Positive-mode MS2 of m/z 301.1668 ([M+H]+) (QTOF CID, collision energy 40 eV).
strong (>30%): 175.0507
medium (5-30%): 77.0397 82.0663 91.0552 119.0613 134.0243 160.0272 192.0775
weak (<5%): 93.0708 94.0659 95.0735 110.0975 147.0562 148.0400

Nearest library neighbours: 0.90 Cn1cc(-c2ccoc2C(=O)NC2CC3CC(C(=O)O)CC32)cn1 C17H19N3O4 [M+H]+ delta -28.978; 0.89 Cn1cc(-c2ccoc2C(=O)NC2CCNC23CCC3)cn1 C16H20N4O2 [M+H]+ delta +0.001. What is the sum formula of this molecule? C16H20N4O2. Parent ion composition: C16H21N4O2+. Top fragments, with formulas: 175.0507 C9H7N2O2+, 134.0243 C7H4NO2+, 119.0613 C7H7N2+, 91.0552 C7H7+, 77.0397 C6H5+. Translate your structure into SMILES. Cn1cc(-c2ccoc2C(=O)NC2CC(N)C23CCC3)cn1.
